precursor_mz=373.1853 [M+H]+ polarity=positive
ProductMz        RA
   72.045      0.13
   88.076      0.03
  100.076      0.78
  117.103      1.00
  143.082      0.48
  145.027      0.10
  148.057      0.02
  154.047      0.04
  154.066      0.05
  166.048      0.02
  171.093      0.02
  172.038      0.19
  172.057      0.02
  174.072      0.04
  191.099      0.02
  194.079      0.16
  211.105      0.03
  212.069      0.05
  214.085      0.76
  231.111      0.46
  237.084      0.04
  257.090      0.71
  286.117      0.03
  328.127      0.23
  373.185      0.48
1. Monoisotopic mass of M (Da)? 372.1773
2. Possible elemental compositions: C21H31Cl2F (-1.8 ppm), C17H23F3N4O2 (+1.9 ppm), C16H34Cl2N2OS (+3.0 ppm), C19H30ClFN2S (-5.9 ppm), C20H30F2S2 (+6.2 ppm); 73 CHNOPSFCl formulas within 10 ppm
3. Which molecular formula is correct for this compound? C17H23F3N4O2
4. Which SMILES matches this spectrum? CN(C)C(=O)CCNC(=O)NC1CCN(c2ccccc2C(F)(F)F)C1
5. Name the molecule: N,N-dimethyl-3-[({1-[2-(trifluoromethyl)phenyl]pyrrolidin-3-yl}carbamoyl)amino]propanamide
6. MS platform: Bruker timsTOF Pro 2
7. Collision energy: 20/40/60 eV combined
8. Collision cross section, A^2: 182.8
